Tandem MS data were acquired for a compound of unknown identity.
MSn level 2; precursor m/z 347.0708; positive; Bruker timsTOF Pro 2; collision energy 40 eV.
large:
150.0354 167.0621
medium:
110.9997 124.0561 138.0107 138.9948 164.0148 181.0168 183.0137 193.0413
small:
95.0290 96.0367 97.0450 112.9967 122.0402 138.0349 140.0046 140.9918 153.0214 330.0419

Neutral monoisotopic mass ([M+H]+): 347.0708 - 1.0073 = 346.0635 Da
Formula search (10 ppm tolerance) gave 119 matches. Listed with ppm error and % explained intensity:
C11H9F3N6O4 -0.6 ppm, 100%
C16H12ClFN4O2 +0.7 ppm, 100%
C12H10F4N6S +3.3 ppm, 100%
C11H9F3N6O4 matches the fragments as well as C16H12ClFN4O2; still, the formula is C16H12ClFN4O2 (+0.7 ppm, RDBE 12).
Main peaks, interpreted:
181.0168 C8H6ClN2O+, loss of C8H7FN2O
150.0354 C8H5FNO+, loss of C8H8ClN3O
124.0561 C7H7FN+, loss of C9H6ClN3O2
110.9997 C6H4Cl+, loss of C10H9FN4O2
Our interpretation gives 4-({[5-(3-chlorophenyl)-1,3,4-oxadiazol-2-yl]methyl}amino)-2-fluorobenzamide (C16H12ClFN4O2): NC(=O)c1ccc(NCc2nnc(-c3cccc(Cl)c3)o2)cc1F
